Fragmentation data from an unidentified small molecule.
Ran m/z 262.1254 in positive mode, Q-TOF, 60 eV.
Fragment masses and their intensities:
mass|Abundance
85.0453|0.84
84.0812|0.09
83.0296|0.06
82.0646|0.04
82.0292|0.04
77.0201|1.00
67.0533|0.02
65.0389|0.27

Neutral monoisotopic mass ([M+H]+): 262.1254 - 1.0073 = 261.1181 Da
Formula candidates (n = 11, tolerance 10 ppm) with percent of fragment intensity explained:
C12H17F2NO3 +1.8 ppm, 100%
C8H16FN7S +3.6 ppm, 58%
C15H16FNO2 +6.2 ppm, 58%
C10H14F3N5 -7.7 ppm, 100%
C10H17ClFN5 +9.5 ppm, 58%
Explained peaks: C12H17F2NO3 ties C10H14F3N5. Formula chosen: C12H17F2NO3 (+1.8 ppm, RDBE 4).
The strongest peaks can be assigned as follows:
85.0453 C5H6F+, loss of C7H12FNO3
84.0812 C5H10N+, loss of C7H8F2O3; tetrahydropyridinium (piperidine type)
83.0296 C5H4F+, loss of C7H14FNO3
82.0646 C5H8N+, loss of C7H10F2O3
82.0292 C4H4NO+, loss of C8H14F2O2
77.0201 C3H3F2+, loss of C9H15NO3
65.0389 C5H5+, loss of C7H13F2NO3
Each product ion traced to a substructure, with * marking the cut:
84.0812 *C1CCCN(*)C1
82.0646 *C1CCCN(*)C1
The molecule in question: 1-[1-(difluoromethyl)cyclobutanecarbonyl]piperidine-3-carboxylic acid (C12H17F2NO3), SMILES O=C(O)C1CCCN(C(=O)C2(C(F)F)CCC2)C1.
Mirror-image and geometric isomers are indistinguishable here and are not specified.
